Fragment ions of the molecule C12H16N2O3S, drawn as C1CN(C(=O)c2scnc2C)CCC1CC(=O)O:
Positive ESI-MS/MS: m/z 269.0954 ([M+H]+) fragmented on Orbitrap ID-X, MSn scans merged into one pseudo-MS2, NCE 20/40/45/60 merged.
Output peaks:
tall, 30-100%: m/z 44.9794,70.9950,98.0058,126.0007,269.0957
medium, 5-30%: m/z 79.0539,81.0696,82.0649,85.0645,100.0214,144.1018,152.0705
short, 0-5%: m/z 43.0177,54.0338,67.0539,95.0489,124.0754,126.0912,251.0849
